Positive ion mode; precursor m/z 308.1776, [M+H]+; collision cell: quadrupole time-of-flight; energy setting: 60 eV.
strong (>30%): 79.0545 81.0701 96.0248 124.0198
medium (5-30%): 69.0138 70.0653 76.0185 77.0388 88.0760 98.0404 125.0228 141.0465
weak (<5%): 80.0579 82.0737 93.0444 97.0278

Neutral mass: 307.1696
Elemental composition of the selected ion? C16H23FN3O2+
Composition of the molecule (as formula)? C16H22FN3O2
How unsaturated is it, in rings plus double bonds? 7
Which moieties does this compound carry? amide, tertiary amine, pyridine, morpholine, aryl fluoride
SMILES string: O=C(NCC1(N2CCOCC2)CCCC1)c1ccncc1F
